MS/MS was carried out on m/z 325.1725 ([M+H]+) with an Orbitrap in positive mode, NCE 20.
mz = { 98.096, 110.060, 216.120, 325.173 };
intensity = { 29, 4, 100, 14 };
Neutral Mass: 324.1649
Formula: C17H22F2N2O2
Rdbe: 7
Smiles: Cc1cnccc1OCC1CCN(C(=O)C2CC(F)(F)C2)CC1
